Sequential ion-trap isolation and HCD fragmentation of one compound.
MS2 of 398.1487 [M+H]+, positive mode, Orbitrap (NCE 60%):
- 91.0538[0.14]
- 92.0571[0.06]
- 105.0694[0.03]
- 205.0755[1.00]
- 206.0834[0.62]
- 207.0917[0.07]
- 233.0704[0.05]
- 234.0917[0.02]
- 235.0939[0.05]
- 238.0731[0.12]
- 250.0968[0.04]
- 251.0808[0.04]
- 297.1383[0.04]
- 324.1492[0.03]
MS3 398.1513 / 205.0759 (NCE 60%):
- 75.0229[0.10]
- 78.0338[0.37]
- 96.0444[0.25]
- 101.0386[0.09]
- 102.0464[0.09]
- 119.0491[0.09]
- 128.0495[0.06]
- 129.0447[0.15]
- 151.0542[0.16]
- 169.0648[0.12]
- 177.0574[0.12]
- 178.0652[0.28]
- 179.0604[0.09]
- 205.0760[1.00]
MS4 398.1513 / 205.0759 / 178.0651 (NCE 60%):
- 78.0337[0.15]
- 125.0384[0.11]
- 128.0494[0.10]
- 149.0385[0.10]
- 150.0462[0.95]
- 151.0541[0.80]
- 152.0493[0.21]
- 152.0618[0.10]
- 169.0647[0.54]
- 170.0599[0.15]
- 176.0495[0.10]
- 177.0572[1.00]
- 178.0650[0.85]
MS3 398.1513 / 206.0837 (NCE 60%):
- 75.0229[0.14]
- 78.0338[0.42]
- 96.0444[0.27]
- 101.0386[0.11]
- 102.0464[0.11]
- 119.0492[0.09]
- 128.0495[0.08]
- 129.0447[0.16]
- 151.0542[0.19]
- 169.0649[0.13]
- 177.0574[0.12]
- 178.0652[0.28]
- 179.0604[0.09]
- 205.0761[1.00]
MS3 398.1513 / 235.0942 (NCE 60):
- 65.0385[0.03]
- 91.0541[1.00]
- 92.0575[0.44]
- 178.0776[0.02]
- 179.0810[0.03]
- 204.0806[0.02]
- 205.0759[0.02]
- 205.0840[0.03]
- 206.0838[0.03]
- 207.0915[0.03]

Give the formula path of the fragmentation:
C24H20N3O3+, minus C10H11NO3 gives C14H9N2+, minus CHN gives C13H8N+
C24H20N3O3+, minus C10H10NO3 gives C14H10N2+
1. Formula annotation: C24H19N3O3
2. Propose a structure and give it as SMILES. O=C(NC(Cc1ccccc1)C(=O)O)c1cc(-c2ccccn2)nc2ccccc12
